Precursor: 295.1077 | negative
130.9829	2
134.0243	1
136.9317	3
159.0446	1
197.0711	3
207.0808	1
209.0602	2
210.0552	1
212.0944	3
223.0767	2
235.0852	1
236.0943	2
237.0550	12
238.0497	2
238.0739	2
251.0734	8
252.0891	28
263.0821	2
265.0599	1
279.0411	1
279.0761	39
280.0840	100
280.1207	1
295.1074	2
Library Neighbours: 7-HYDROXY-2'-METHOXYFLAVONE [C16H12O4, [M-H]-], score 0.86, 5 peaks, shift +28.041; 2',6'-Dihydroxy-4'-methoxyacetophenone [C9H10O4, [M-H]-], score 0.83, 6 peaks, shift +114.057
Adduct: [M-H]-
Candidate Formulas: C10H21FN4OS2 (+3.0 ppm), C7H17ClF4N6 (+3.5 ppm), C17H16N2O3 (-3.8 ppm); 19 CHNOPSFCl formulas within 5 ppm
Formula: C17H16N2O3
Fragments: 280.0840 C16H12N2O3-; 279.0761 C16H11N2O3-; 252.0891 C15H12N2O2-
Class: Organoheterocyclic compounds > Azoles > Pyrazoles
Smiles: COc1ccc(-c2c(-c3ccc(O)cc3O)n[nH]c2C)cc1
Instrument: Orbitrap ID-X
Collision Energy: NCE 45%
